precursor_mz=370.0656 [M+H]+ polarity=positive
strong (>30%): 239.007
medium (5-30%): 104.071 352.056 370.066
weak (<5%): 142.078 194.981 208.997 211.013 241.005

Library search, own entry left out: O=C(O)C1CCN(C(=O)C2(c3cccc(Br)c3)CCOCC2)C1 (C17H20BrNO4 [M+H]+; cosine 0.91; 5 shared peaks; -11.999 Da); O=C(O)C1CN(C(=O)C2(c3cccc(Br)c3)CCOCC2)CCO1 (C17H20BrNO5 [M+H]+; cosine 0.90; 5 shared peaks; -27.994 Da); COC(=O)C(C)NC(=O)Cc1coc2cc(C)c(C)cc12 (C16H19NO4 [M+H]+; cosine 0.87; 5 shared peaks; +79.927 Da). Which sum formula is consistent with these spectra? C16H20BrNO4. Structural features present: carboxylic acid; amide; benzene ring; aryl bromide. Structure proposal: CN(CCC(=O)O)C(=O)C1(c2cccc(Br)c2)CCOCC1. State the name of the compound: 3-{1-[4-(3-bromophenyl)oxan-4-yl]-N-methylformamido}propanoic acid. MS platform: Bruker timsTOF Pro 2. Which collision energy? 20 eV. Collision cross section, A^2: 172.3.
